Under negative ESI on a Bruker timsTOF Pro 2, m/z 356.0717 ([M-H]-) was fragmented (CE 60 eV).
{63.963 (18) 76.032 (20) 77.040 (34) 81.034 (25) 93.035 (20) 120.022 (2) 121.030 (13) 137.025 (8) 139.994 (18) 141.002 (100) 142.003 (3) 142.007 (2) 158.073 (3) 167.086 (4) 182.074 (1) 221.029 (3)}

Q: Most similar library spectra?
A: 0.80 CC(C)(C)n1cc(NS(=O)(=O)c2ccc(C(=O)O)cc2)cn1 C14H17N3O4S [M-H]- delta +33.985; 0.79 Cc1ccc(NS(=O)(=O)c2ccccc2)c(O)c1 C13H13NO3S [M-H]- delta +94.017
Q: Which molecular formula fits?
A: C17H15N3O4S
Q: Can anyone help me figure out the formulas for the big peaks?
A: 141.002 C6H5O2S-, 139.994 C4H2N3OS-, 121.030 C7H5O2-, 93.035 C6H5O-, 77.040 C6H5-, 76.032 C6H4-, 63.963 O2S-
Q: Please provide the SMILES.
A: O=C(O)c1ccc(S(=O)(=O)Nc2cnn(Cc3ccccc3)c2)cc1
